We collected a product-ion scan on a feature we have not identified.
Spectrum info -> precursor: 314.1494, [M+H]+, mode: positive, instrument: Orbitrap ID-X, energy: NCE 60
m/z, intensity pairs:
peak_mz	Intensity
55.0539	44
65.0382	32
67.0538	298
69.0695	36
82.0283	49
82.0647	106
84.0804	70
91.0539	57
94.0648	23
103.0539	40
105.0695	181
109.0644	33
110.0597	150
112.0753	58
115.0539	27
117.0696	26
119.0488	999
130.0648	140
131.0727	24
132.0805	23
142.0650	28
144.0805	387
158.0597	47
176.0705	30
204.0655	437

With [M+H]+ as the ion type, we get M = 314.1494 - 1.0073 = 313.1421.
At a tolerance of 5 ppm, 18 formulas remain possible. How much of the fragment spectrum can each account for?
C11H20N7O2P +1.6 ppm, 87%
C17H19N3O3 -1.7 ppm, 100%
C10H19N9OS -3.8 ppm, 100%
Equal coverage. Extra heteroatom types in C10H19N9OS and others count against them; C17H19N3O3 stands (-1.7 ppm, RDBE 10).
Explained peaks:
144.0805 C10H10N+, loss of C7H10N2O3
130.0648 C9H8N+, loss of C8H12N2O3
110.0597 C6H8NO+, loss of C11H12N2O2
82.0647 C5H8N+, loss of C12H12N2O3
67.0538 C5H7+, loss of C12H13N3O3
Annotated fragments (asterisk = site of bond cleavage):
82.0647 *C1CCN(*)CC1
Record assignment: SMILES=Cc1ccc(-c2cc(C(=O)N3CCC(C(N)=O)CC3)no2)cc1; formula=C17H19N3O3
